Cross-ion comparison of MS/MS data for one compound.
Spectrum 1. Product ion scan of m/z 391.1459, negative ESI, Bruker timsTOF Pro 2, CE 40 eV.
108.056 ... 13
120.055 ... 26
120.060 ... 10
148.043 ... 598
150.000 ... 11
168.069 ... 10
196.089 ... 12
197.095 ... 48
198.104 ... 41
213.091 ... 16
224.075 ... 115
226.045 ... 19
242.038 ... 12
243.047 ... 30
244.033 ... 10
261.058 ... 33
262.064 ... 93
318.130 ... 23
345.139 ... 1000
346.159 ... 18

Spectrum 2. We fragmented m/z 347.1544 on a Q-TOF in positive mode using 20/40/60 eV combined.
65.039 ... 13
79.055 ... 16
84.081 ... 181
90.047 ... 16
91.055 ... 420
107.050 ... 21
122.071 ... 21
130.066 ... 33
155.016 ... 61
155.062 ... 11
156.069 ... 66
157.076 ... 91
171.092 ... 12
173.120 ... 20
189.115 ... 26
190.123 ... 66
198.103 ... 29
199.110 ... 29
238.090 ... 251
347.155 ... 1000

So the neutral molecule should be 346.1477 from 391.1459 as [M+HCOO]-, 346.1471 from 347.1544 as [M+H]+.
- Anyone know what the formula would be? C17H22N4O2S
- Assign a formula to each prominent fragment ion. from the [M+HCOO]- precursor, 345.139 C17H21N4O2S-, 262.064 C12H12N3O2S-, 224.075 C11H14NO2S-, 198.104 C12H12N3-, 148.043 C5H10NO2S-
- Structure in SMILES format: Cc1cncc(NCc2cccc(S(=O)(=O)N3CCCCC3)c2)n1
